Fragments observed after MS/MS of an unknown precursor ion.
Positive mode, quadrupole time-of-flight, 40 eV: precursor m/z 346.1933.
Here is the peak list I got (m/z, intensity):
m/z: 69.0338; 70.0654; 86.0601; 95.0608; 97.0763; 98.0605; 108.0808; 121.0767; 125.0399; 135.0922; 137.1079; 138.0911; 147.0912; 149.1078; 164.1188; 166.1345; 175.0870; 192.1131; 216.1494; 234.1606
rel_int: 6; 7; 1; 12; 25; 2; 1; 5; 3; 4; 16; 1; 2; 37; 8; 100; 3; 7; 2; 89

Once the [M+H]+ adduct is accounted for, M = 346.1933 - 1.0073 = 345.1860 Da.
Taking C19H24FN3O2 from the 40 candidates at 10 ppm (+2.2 ppm error, RDBE 9).
Annotated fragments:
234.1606 C13H20N3O+, loss of C6H5FO
192.1131 C10H14N3O+, loss of C9H11FO
164.1188 C9H14N3+, loss of C10H11FO2
149.1078 C9H13N2+, loss of C10H12FNO2
137.1079 C8H13N2+, loss of C11H12FNO2
97.0763 C5H9N2+, loss of C14H16FNO2
95.0608 C5H7N2+, loss of C14H18FNO2
Fragment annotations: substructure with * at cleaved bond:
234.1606 *CCCC(=O)N1CCCC(c2cc(C)[nH]n2)C1
192.1131 *C(=O)N1CCCC(c2cc(C)[nH]n2)C1
164.1188 *N1CCCC(c2cc(C)[nH]n2)C1
149.1078 *CCCC(C*)c1cc(C)[nH]n1
Pretty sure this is Cc1cc(C2CCCN(C(=O)CCCOc3cccc(F)c3)C2)n[nH]1 - formula checks out as C19H24FN3O2.
